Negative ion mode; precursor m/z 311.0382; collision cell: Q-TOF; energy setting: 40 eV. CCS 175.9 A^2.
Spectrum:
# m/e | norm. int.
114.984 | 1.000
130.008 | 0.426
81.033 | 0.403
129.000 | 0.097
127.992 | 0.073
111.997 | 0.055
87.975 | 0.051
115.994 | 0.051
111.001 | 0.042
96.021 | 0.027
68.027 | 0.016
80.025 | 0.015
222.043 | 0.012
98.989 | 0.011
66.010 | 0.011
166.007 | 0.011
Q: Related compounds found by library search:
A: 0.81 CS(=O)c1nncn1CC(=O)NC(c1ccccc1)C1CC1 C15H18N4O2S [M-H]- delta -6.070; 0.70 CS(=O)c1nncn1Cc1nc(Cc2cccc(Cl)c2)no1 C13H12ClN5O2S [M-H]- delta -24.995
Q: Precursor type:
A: [M-H]-
Q: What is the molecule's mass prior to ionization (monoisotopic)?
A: 312.0448
Q: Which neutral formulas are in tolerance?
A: C12H13ClN4O2S (+2.2 ppm), C10H12N6O2S2 (-2.7 ppm), C11H13N4O3PS (+2.8 ppm), C10H15ClFN2O4P (+4.1 ppm); 80 CHNOPSFCl formulas within 10 ppm
Q: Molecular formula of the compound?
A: C12H13ClN4O2S
Q: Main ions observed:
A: 130.008 C3H4N3OS-; 127.992 C3H2N3OS-; 111.997 C3H2N3S-; 111.001 C6H4Cl-
Q: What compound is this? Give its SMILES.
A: CS(=O)c1nncn1CC(=O)NCc1ccc(Cl)cc1
